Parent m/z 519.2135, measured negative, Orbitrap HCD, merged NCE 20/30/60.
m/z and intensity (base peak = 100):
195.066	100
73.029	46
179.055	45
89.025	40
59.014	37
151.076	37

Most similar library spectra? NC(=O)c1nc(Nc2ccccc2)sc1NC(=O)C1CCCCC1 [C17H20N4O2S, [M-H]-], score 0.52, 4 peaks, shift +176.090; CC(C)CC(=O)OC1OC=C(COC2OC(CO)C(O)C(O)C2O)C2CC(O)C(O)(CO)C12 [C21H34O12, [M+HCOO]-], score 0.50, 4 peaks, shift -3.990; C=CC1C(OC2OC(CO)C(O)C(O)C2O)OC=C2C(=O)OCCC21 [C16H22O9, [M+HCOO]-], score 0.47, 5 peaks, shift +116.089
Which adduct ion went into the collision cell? [M-H]-
What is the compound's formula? C28H37ClO7
Which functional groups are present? ester; ketone; alcohol; steroid-type tetracycle
Assigned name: Beclomethasone dipropionate
Inferred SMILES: CCC(=O)OCC(=O)C1(OC(=O)CC)C(C)CC2C3CCC4=CC(=O)C=CC4(C)C3(Cl)C(O)CC21C
